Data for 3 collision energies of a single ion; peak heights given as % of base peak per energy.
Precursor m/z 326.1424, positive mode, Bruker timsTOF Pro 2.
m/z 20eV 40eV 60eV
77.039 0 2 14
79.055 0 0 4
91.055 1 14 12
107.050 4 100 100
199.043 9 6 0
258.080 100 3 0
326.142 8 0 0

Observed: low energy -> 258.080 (C11H16NO4S+) base peak; high energy -> 107.050 (C7H7O+) base peak.
adduct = [M+H]+
fragments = 258.080 C11H16NO4S+; 107.050 C7H7O+; 91.055 C7H7+; 77.039 C6H5+
formula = C16H23NO4S
smiles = O=S(=O)(CCO)c1ccc(CNC2COC3(CCC3)C2)cc1
